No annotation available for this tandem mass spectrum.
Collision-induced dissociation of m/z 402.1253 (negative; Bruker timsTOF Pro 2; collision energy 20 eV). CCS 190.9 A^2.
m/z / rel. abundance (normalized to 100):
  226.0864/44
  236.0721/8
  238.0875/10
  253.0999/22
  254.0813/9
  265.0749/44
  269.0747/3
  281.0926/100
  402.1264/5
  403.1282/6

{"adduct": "[M-H]-", "formula": "C23H18FN3O3", "smiles": "c1(COc2cccc(C(=O)NCc3ccccc3)c2)nc(-c2ccc(F)cc2)no1"}
